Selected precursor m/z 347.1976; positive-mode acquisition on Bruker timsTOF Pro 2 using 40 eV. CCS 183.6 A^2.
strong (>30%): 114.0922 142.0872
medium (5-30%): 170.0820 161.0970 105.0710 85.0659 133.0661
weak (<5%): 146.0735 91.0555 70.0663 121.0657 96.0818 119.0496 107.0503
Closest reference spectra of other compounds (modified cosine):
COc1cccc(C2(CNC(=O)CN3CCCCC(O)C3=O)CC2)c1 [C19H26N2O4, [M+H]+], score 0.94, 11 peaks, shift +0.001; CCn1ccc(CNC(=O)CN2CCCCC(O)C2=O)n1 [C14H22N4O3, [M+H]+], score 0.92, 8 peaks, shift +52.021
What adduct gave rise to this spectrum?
[M+H]+
Formula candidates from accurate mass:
C16H27FN2O5 (-0.2 ppm), C17H31O5P (-1.7 ppm), C17H31FN2S2 (-2.7 ppm), C19H26N2O4 (+3.1 ppm); 38 CHNOPSFCl formulas within 10 ppm
Neutral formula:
C19H26N2O4
Structure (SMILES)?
COc1ccccc1C1(CNC(=O)CN2CCCCC(O)C2=O)CC1
Proper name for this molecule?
2-(3-hydroxy-2-oxoazepan-1-yl)-N-{[1-(2-methoxyphenyl)cyclopropyl]methyl}acetamide
